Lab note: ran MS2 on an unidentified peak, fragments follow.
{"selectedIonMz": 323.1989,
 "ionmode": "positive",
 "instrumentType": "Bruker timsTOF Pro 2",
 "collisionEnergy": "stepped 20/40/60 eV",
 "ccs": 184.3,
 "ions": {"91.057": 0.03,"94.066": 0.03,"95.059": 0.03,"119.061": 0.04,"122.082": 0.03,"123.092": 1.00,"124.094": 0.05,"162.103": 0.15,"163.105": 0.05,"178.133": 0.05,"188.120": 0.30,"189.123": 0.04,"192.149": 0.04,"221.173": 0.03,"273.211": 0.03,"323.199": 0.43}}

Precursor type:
[M+H-H2O]+
Enter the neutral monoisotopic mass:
340.2012
Proposed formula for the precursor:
C18H23N6+
MS2 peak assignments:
162.103 C9H12N3+; 123.092 C7H11N2+; 122.082 C7H10N2+; 119.061 C7H7N2+; 95.059 C5H7N2+; 94.066 C6H8N+
Label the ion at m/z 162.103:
C9H12N3+
The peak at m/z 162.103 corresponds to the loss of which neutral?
C9H11N3
State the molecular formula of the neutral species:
C18H24N6O
RDB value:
10
Substructure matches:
tertiary amine; urea; pyridine; piperidine; pyrazole
Deduced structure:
O=C(Nc1cnn(Cc2ccccn2)c1)NC1CCN(C2CC2)CC1
